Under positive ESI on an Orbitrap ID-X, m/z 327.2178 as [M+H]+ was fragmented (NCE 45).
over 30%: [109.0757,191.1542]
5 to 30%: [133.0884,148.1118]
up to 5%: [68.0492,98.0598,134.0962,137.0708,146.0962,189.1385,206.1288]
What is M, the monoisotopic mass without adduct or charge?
326.2107
Annotate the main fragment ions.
191.1542 C12H19N2+; 148.1118 C10H14N+; 109.0757 C6H9N2+
Neutral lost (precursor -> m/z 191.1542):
C7H8N2O
Give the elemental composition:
C19H26N4O
Functional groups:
amide, aniline nitrogen, benzene ring, piperazine, pyrazole
Structure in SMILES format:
Cc1cccc(N2CCN(C(=O)Cc3c(C)n[nH]c3C)CC2)c1C
